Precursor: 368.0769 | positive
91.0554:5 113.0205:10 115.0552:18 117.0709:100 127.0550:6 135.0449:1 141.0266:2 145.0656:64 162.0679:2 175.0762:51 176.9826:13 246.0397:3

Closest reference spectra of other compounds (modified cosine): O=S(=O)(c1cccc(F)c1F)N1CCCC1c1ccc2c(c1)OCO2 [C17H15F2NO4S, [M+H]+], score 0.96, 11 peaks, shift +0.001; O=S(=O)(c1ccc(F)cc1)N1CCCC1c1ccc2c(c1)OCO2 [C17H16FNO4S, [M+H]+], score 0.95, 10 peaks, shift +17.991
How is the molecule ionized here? [M+H]+
Neutral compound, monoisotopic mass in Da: 367.0690
Candidate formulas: C17H15F2NO4S (+1.7 ppm), C12H11ClFN9O2 (-3.3 ppm), C12H18NO10P (+7.6 ppm); 134 CHNOPSFCl formulas within 10 ppm
Which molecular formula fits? C17H15F2NO4S
Report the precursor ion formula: C17H16F2NO4S+
Product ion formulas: 176.9826 C6H3F2O2S+; 113.0205 C6H3F2+
Neutral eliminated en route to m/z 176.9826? C11H13NO2
Can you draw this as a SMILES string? O=S(=O)(c1cc(F)cc(F)c1)N1CCCC1c1ccc2c(c1)OCO2
MS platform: Bruker timsTOF Pro 2
Energy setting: 40 eV
Collision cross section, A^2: 170.7
